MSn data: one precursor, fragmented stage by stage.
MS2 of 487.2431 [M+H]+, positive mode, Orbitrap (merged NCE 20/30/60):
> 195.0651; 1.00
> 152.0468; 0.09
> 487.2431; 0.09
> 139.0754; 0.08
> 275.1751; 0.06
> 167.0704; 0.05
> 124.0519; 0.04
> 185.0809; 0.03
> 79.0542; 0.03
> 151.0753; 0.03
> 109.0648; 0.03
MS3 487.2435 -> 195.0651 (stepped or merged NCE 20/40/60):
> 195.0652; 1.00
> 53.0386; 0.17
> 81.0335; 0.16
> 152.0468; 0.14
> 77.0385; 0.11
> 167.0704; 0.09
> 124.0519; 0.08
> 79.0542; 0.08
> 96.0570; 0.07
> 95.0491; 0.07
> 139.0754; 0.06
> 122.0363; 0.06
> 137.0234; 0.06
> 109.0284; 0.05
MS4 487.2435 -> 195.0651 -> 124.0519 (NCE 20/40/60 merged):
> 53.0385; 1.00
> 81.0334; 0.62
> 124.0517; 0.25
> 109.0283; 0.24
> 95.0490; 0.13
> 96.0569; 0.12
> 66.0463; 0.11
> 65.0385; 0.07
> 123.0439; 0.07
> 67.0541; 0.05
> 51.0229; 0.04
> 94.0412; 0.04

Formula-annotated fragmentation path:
C26H35N2O7+ -(C16H24N2O3)-> C10H11O4+ -(C3H3O2)-> C7H8O2+
formula: C26H34N2O7
smiles: COc1cc(CNC(=O)C2(C)CCN(C(=O)c3cc(OC)c(OC)c(OC)c3)CC2)cc(OC)c1
name: N-[(3,5-DIMETHOXYPHENYL)METHYL]-4-METHYL-1-(3,4,5-TRIMETHOXYBENZOYL)PIPERIDINE-4-CARBOXAMIDE
